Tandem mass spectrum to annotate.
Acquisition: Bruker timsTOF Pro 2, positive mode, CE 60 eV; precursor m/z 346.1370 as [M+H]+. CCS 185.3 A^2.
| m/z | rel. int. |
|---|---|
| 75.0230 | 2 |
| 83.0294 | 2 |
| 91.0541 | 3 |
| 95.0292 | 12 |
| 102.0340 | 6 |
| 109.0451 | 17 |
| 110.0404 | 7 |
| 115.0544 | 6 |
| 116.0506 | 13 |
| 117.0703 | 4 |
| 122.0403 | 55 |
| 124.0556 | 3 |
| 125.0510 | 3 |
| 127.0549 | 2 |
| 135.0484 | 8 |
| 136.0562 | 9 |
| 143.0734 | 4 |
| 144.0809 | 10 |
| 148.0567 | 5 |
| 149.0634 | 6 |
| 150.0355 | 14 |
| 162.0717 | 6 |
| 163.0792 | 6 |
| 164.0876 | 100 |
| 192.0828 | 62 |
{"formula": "C18H17F2N3O2", "name": "N-(4-carbamoyl-3-fluorophenyl)-3-fluoro-4-(pyrrolidin-1-yl)benzamide", "smiles": "NC(=O)c1ccc(NC(=O)c2ccc(N3CCCC3)c(F)c2)cc1F"}
